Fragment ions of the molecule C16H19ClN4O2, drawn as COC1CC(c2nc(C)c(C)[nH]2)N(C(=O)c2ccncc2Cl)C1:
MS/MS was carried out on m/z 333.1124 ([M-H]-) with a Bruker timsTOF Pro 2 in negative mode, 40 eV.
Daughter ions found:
strong (>30%): 133.077 [C8H9N2-] 145.076 188.083 [C10H10N3O-]
medium (5-30%): 111.994 160.088 [C9H10N3-]
weak (<5%): 104.051 [C7H6N-] 127.993 131.062 [C8H7N2-] 136.991 [C6H2ClN2-] 157.040 [C9H5N2O-] 193.018 [C9H6ClN2O-] 301.084
